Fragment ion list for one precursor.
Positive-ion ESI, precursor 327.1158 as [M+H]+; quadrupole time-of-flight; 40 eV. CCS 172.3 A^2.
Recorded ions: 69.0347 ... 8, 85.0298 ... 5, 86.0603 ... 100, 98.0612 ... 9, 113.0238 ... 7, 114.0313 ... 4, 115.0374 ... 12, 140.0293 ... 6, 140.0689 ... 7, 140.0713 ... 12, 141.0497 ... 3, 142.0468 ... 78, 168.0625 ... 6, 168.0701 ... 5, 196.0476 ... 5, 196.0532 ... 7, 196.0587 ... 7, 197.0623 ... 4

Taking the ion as [M+H]+, the neutral mass is 327.1158 - 1.0073 = 326.1085 Da.
With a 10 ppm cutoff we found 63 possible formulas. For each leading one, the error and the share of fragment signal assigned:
C10H14N8O5 -0.6 ppm, 100%
C9H20FN6O2PS -1.5 ppm, 100%
C15H16F2N2O4 +2.2 ppm, 100%
C15H19FN2O3S -4.7 ppm, 100%
On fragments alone C15H16F2N2O4 and C10H14N8O5 are a draw. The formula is C15H16F2N2O4 (+2.2 ppm, RDBE 8).
How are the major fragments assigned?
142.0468 C7H6F2N+, loss of C8H11NO4
115.0374 C5H7O3+, loss of C10H10F2N2O
98.0612 C5H8NO+, loss of C10H9F2NO3
86.0603 C4H8NO+, loss of C11H9F2NO3
69.0347 C4H5O+, loss of C11H12F2N2O3
Fragment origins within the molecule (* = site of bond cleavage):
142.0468 *CN(*)c1cc(F)cc(F)c1
69.0347 *CCCC(*)=O
The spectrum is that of 4-{[1-(3,5-difluorophenyl)-5-oxopyrrolidin-3-yl]formamido}butanoic acid, C15H16F2N2O4, SMILES O=C(O)CCCNC(=O)C1CC(=O)N(c2cc(F)cc(F)c2)C1.
